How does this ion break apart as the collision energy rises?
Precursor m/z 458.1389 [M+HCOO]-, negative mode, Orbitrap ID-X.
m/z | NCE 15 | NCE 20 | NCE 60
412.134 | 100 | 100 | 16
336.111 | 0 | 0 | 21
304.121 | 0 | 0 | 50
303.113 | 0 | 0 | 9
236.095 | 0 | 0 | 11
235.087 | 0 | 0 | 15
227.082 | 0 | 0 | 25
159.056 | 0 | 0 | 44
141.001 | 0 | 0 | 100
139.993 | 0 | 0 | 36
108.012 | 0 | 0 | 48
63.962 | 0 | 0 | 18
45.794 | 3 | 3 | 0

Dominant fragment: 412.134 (C21H22N3O4S-) at low energy, 141.001 (C6H5O2S-) at high energy.
What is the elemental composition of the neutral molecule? C21H23N3O4S
Which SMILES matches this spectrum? CN(C)S(=O)(=O)c1ccc(C(=O)Nc2ccc3c(c2)N(C(=O)C2CC2)CC3)cc1
